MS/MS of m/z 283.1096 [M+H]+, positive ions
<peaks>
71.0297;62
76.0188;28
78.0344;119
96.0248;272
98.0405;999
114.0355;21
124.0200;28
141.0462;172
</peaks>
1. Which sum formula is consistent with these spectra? C13H15FN2O4
2. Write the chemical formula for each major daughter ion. 141.0462 C6H6FN2O+, 98.0405 C5H5FN+, 96.0248 C5H3FN+
3. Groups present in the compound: carboxylic acid, amide, pyridine, aryl fluoride
4. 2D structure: O=C(O)CC1(NC(=O)c2cncc(F)c2)CCOCC1
5. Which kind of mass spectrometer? Bruker timsTOF Pro 2
6. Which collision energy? 60 eV
7. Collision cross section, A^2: 167.6
